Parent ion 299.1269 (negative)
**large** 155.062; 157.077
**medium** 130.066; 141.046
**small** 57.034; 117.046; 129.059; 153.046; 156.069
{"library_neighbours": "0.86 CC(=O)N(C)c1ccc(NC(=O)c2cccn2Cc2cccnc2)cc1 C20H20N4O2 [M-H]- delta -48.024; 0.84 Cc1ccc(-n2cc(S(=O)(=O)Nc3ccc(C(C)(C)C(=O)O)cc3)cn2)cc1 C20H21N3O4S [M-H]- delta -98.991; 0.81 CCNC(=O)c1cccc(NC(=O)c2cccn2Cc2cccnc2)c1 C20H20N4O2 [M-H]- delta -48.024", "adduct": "[M-H]-", "candidate_formulas": "C11H17FN6O3 (-1.5 ppm), C19H21FS (-2.1 ppm), C14H16N6O2 (+2.3 ppm), C10H21FN2O7 (+3.0 ppm), C13H21ClN4O2 (-3.8 ppm); 16 CHNOPSFCl formulas within 5 ppm", "formula": "C14H16N6O2", "precursor_ion": "C14H15N6O2-", "fragments": "157.077 C10H9N2-; 155.062 C10H7N2-; 141.046 C9H5N2-; 130.066 C9H8N-; 57.034 C3H5O-", "rdbe": "10", "name": "isopropyl 5-methyl-7-(3-pyridinyl)-4,7-dihydrotetraazolo[1,5-a]pyrimidine-6-carboxylate", "smiles": "CC1=C(C(=O)OC(C)C)C(c2cccnc2)n2nnnc2N1", "instrument": "Orbitrap ID-X", "collision_energy": "60% (normalized)"}
